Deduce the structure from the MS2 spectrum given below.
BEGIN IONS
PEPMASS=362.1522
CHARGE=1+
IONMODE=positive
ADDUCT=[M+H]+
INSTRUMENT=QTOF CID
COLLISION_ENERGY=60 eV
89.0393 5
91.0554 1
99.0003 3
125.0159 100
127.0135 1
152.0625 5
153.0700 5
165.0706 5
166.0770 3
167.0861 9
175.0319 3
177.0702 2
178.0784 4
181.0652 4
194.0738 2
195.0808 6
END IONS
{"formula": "C20H24ClNO3", "smiles": "c1(OCc2ccccc2Cl)cccc(CNCC2(O)CCOCC2)c1"}
